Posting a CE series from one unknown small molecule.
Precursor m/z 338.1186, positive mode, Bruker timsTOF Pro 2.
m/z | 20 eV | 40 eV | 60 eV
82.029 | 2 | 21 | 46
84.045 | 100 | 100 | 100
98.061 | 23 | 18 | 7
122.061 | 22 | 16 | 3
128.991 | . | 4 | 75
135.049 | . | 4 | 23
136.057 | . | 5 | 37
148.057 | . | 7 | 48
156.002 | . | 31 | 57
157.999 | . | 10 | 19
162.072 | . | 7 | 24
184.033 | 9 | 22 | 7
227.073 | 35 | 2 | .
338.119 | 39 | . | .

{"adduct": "[M+H]+", "fragments": "184.033 C9H8ClFN+; 162.072 C10H9FN+; 156.002 C7H4ClFN+; 148.057 C9H7FN+; 136.057 C8H7FN+; 135.049 C8H6FN+; 128.991 C6H3ClF+; 98.061 C5H8NO+", "formula": "C15H17ClFN5O", "smiles": "CC1CN(c2ccc(Cl)c(F)c2)CCN1C(=O)c1cn(C)nn1", "name": "4-(4-chloro-3-fluorophenyl)-2-methyl-1-(1-methyl-1H-1,2,3-triazole-4-carbonyl)piperazine"}
